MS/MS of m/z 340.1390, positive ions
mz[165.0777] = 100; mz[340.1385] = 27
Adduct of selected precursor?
[M+H]+
Which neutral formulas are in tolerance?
C10H22FN7OS2 (+1.8 ppm), C7H18ClF4N9 (+2.2 ppm), C10H22N5O6P (+2.8 ppm), C15H16F3N5O (+3.0 ppm), C14H18FN5O4 (-7.5 ppm); 47 CHNOPSFCl formulas within 10 ppm
What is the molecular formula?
C15H16F3N5O
Which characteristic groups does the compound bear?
urea, benzene ring, pyrimidine, aryl fluoride
Enter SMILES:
c1(N(C)C)ncncc1NC(=O)N(C)Cc1cc(F)c(F)c(F)c1
Instrument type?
Bruker timsTOF Pro 2
Energy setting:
20 eV
Collision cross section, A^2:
174.7
